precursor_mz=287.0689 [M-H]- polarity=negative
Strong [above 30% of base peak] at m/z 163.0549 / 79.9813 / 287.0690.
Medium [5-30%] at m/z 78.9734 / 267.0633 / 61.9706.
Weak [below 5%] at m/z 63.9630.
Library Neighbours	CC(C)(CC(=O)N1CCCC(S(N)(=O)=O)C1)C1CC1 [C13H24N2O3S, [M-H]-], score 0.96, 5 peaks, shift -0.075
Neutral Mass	288.0755
Formula	C9H15F3N2O3S
Fragments	163.0549 C5H11N2O2S-; 79.9813 H2NO2S-; 78.9734 HNO2S-
Smiles	NS(=O)(=O)C1CCCN(C(=O)CCC(F)(F)F)C1
Instrument	Bruker timsTOF Pro 2
Collision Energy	stepped 20/40/60 eV
Ccs	157.4
